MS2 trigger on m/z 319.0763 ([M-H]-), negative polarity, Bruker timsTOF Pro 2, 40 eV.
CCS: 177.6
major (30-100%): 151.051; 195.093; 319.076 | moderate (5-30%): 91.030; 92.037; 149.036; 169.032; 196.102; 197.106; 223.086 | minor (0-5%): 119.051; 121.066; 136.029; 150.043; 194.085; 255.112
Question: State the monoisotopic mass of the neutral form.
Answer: 320.0831
Question: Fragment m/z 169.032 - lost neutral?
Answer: C7H6N2O2
Question: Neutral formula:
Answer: C15H16N2O4S
Question: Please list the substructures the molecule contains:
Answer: ester, methoxy, aniline nitrogen, sulfonamide, benzene ring, pyridine
Question: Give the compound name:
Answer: methyl 2-(3,4-dimethylbenzenesulfonamido)pyridine-4-carboxylate
Question: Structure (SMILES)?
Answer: COC(=O)c1ccnc(NS(=O)(=O)c2ccc(C)c(C)c2)c1
